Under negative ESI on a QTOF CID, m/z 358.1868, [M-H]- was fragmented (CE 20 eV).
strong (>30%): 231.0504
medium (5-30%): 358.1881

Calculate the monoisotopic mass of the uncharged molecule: 359.1933
Can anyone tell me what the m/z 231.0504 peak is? C8H6F3N4O-
For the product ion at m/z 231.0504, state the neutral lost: C8H17N
Formula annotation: C16H24F3N5O
SMILES: CC1(C)CCCN(C(=O)NCCNc2nccc(C(F)(F)F)n2)CC1
